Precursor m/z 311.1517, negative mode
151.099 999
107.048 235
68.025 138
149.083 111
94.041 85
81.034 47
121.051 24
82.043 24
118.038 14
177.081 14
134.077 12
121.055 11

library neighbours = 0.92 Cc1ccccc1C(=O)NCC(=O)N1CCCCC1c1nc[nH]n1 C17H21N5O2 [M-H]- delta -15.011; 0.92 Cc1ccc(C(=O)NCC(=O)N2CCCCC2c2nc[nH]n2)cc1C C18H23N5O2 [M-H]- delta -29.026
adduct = [M-H]-
formula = C17H20N4O2
groups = amide, benzene ring, piperidine
smiles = O=C(C1OCCc2ccccc21)N1CCCCC1c1nc[nH]n1
name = 1-(3,4-dihydro-1H-2-benzopyran-1-carbonyl)-2-(1H-1,2,4-triazol-3-yl)piperidine
instrument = Bruker timsTOF Pro 2
collision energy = 60 eV
ccs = 175.8
